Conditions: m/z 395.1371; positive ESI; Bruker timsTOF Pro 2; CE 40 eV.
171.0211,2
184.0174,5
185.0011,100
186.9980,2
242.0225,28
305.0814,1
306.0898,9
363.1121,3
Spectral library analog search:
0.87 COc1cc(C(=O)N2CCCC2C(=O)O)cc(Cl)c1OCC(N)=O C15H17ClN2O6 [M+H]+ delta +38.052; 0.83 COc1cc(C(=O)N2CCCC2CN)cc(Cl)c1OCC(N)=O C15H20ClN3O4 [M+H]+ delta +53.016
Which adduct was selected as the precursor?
[M+H]+
Which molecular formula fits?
C19H23ClN2O5
Total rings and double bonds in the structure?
9
Predicted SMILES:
COc1cc(C(=O)N2CC3CC4CC3C2C4OC)cc(Cl)c1OCC(N)=O
